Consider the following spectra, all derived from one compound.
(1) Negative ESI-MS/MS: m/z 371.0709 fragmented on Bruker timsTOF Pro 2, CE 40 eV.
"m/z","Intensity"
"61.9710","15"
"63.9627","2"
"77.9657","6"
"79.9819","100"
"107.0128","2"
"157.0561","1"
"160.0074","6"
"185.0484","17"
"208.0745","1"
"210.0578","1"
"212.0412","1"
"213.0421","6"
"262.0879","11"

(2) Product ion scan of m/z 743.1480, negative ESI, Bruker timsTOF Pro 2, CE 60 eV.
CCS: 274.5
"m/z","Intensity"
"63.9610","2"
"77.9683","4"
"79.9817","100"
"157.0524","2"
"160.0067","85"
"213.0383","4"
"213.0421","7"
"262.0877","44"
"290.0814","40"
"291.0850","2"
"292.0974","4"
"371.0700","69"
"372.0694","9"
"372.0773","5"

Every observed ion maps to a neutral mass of 372.0782 from 371.0709 as [M-H]-; 372.0776 from 743.1480 as [2M-H]-.
1. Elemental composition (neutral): C18H16N2O5S
2. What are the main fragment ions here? from the [2M-H]- precursor, 262.0877 C17H12NO2-; 160.0067 C5H6NO3S-; 79.9817 H2NO2S-
3. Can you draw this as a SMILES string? Cc1oc(C(=O)Nc2ccc(Oc3ccccc3)cc2)cc1S(N)(=O)=O
